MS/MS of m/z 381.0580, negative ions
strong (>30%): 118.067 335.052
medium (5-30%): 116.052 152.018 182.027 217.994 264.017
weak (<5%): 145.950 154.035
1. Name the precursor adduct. [M+HCOO]-
2. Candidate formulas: C11H12F3N4O3P (-0.3 ppm), C15H16N2O3S2 (-1.3 ppm), C23H12OS (-3.2 ppm), C9H10F2N6O6 (-9.5 ppm); 113 CHNOPSFCl formulas within 10 ppm
3. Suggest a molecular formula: C15H16N2O3S2
4. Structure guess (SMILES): c12ccccc1N(S(=O)(=O)c1ccc(CNC(C)=O)s1)CC2
5. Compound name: N-{[5-(2,3-dihydro-1H-indole-1-sulfonyl)thiophen-2-yl]methyl}acetamide
6. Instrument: Bruker timsTOF Pro 2
7. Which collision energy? stepped 20/40/60 eV
8. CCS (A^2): 177.6
